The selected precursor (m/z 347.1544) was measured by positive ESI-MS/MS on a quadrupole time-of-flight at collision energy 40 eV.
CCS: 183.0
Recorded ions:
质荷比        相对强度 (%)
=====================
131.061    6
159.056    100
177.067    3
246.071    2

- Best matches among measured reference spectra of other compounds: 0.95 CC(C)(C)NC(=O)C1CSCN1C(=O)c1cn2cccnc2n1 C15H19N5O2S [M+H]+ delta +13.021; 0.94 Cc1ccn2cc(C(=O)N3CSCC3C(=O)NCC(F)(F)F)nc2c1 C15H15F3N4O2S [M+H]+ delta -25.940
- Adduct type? [M+H]+
- Neutral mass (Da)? 346.1463
- Formulas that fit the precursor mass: C17H22N4O2S (+2.2 ppm), C13H22N4O7 (-5.0 ppm), C14H28F2O3S2 (+6.7 ppm), C18H23N2O3P (+7.2 ppm); 68 CHNOPSFCl formulas within 10 ppm
- Predicted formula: C17H22N4O2S
- Structure, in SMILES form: CCC(C)NC(=O)C1CSCN1C(=O)c1cn2ccc(C)cc2n1
- Name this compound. N-(butan-2-yl)-3-{7-methylimidazo[1,2-a]pyridine-2-carbonyl}-1,3-thiazolidine-4-carboxamide
